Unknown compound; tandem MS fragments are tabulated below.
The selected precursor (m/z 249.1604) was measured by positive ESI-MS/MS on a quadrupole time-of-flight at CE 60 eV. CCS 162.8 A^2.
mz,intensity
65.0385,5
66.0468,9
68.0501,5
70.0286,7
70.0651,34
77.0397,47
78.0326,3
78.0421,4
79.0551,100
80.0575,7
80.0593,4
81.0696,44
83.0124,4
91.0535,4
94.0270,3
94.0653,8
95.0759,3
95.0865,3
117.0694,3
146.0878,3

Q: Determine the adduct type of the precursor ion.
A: [M+H]+
Q: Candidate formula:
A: C14H20N2O2
Q: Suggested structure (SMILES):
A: O=C(NC1CC=CCC1)C1CC(=O)N(C2CC2)C1
